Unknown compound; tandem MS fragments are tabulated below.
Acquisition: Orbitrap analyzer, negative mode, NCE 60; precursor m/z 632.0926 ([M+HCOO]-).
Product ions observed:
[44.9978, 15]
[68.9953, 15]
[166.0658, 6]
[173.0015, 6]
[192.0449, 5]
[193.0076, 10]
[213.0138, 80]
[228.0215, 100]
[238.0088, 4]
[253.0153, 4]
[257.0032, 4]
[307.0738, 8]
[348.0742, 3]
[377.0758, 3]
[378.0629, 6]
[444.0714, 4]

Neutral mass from [M+HCOO]-: 632.0926 - 44.9982 = 587.0944 Da.
Mass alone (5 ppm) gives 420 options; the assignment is C28H16ClF6N5O, error -0.6 ppm, RDBE 20.
Proposed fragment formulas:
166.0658 C12H8N-, loss of C17H9ClF6N4O3
68.9953 CF3-, loss of C28H17ClF3N5O3
Assigned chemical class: Organic oxygen compounds > Organooxygen compounds > Carbonyl compounds
Confirmed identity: Tradipitant, C28H16ClF6N5O, O=C(c1ccccc1Cl)c1cccnc1-c1nnn(Cc2cc(C(F)(F)F)cc(C(F)(F)F)c2)c1-c1ccncc1
